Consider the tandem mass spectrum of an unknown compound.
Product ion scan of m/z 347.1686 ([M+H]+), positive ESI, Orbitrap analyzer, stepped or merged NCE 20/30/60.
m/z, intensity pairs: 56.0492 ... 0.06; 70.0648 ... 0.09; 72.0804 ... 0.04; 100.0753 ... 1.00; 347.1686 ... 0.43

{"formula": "C15H21F3N4O2", "groups": "amide, tertiary amine, piperidine, morpholine, pyrazole, trifluoromethyl", "smiles": "O=C(CN1CCOCC1)N1CCC(n2ccc(C(F)(F)F)n2)CC1"}
